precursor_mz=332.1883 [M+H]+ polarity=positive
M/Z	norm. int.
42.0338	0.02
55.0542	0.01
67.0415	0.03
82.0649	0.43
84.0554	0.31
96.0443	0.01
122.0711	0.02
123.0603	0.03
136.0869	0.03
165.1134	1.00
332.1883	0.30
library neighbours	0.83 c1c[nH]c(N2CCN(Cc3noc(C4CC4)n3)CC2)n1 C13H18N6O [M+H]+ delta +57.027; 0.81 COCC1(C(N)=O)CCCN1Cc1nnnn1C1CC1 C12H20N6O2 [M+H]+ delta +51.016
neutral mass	331.1808
formula	C17H22FN5O
smiles	Cc1nc(C2CCN(CC(=O)NCc3ccc(C)c(F)c3)C2)n[nH]1
instrument	Orbitrap ID-X, MSn scans merged into one pseudo-MS2
collision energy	stepped or merged NCE 20/30/40/60
